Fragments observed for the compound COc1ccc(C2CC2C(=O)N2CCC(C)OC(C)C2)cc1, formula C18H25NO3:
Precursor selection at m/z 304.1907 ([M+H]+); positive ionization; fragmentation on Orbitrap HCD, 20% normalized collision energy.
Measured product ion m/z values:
s (above 30% of base peak): [130.1224 [C7H16NO+] / 175.0752 [C11H11O2+]]
m (5-30%): [147.0802 [C10H11O+] / 160.0517 [C10H8O2+] / 304.1908 [C18H26NO3+]]
w (below 5%): [112.1118 [C7H14N+]]
